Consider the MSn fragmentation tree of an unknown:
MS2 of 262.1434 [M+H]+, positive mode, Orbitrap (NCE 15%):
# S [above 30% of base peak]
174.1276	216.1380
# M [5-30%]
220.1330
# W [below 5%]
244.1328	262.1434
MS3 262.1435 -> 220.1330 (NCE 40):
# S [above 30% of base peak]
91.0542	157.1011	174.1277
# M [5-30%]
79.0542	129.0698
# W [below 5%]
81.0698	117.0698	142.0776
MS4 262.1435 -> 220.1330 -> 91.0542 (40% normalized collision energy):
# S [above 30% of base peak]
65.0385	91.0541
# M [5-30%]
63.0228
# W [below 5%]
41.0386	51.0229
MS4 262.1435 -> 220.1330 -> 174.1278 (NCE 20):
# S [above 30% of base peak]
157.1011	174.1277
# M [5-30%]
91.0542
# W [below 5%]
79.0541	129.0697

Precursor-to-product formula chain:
C15H20NO3+ -(C2H2O)-> C13H18NO2+ -(C6H11NO2)-> C7H7+
C15H20NO3+ -(C2H2O)-> C13H18NO2+ -(CH2O2)-> C12H16N+
formula: C15H19NO3
smiles: CC(=O)NC1(C(=O)O)CCC(c2ccccc2)CC1
